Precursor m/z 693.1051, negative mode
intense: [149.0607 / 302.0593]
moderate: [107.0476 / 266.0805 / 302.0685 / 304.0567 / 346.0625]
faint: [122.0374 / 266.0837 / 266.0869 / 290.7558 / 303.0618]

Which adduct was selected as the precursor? [2M-H]-
What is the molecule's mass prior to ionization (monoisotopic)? 347.0561
Which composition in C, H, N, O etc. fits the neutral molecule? C17H14ClNO5
Which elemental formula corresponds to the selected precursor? C34H27Cl2N2O10-
Assign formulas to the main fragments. 302.0593 C16H13ClNO3-, 266.0837 C16H12NO3-, 149.0607 C9H9O2-
Propose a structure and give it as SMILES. O=C(Cc1ccc2c(c1)OCCO2)Nc1cc(Cl)cc(C(=O)O)c1
Instrument: Bruker timsTOF Pro 2
Which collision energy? 60 eV
Collision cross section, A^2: 246.4
